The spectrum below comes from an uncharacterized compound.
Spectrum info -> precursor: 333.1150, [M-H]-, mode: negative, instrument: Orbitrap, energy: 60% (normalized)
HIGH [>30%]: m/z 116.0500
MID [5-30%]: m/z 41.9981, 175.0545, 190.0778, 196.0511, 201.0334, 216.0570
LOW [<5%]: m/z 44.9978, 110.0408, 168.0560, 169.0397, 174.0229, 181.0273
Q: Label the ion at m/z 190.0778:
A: C10H9FN3-
Q: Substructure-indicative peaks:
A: 41.9981 = cyanate
Q: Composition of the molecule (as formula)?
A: C19H15FN4O
Q: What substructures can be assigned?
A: amide, nitrile, benzene ring, imidazole, aryl fluoride
Q: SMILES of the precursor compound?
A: Cc1c(C#N)cccc1C(=O)Nc1ccc(-n2ccnc2C)c(F)c1
